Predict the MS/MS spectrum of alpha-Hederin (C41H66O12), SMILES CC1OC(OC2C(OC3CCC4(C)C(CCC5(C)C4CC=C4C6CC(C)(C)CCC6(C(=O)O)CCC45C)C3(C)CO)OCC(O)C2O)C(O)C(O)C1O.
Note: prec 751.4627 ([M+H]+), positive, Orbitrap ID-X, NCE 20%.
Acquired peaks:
major, above 30% of base peak:
437.3419 [C30H45O2+]	85.0280 [C4H5O2+]	129.0543 [C6H9O3+]	115.0387 [C5H7O3+]	455.3526 [C30H47O3+]	203.1793 [C15H23+]	207.1741 [C14H23O+]	147.0651 [C6H11O4+]	279.1076 [C11H19O8+]	189.1633 [C14H21+]	409.3464 [C29H45O+]	149.1323 [C11H17+]
